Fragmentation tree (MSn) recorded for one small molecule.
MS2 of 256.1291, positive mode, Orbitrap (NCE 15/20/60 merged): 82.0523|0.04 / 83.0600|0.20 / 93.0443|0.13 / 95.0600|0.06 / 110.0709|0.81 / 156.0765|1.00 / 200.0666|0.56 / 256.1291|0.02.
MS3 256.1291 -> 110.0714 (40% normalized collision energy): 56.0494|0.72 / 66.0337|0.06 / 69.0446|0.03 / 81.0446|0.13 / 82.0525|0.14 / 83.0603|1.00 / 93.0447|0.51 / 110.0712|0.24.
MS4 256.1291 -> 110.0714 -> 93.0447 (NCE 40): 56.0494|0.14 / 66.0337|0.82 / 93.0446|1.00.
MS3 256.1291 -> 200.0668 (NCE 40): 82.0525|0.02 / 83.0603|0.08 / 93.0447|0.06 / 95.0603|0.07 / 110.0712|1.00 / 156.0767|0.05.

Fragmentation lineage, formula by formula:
C11H18N3O4+ -(C6H10O4)-> C5H8N3+ -(H3N)-> C5H5N2+
C11H18N3O4+ -(C4H8)-> C7H10N3O4+
{"adduct": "[M+H]+", "formula": "C11H17N3O4", "name": "Boc-His-OH", "smiles": "CC(C)(C)OC(=O)NC(Cc1cnc[nH]1)C(=O)O"}
